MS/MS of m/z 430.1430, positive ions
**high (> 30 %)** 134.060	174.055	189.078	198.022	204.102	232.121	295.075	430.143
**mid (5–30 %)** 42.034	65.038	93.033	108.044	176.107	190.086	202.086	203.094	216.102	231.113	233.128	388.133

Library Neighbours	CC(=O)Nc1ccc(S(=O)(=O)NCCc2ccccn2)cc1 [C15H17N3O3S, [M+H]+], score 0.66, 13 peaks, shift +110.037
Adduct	[M+H]+
Formula	C21H23N3O5S
Rdbe	12
Class	Benzenoids / Benzene and substituted derivatives
Groups	amide; lactam; methoxy; sulfonamide; benzene ring; pyrrolidine
Smiles	COc1ccc2c(c1)C1(CCN(S(=O)(=O)c3ccc(NC(C)=O)cc3)C1)C(=O)N2C
Name	N-[4-({5-METHOXY-1-METHYL-2-OXO-1,2-DIHYDROSPIRO[INDOLE-3,3'-PYRROLIDIN]-1'-YL}SULFONYL)PHENYL]ACETAMIDE
Instrument	Orbitrap ID-X
Collision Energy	stepped or merged NCE 20/30/60
